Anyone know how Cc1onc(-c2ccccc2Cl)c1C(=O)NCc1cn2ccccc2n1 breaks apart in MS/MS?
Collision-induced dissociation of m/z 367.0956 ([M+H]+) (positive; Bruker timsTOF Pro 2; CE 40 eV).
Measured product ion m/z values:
INTENSE [above 30% of base peak] | 131.0613 [C8H7N2+]	178.0063 [C9H5ClNO+]
MODERATE [5-30%] | 105.0456
FAINT [below 5%] | 150.0114 [C8H5ClN+]
CCS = 183.3
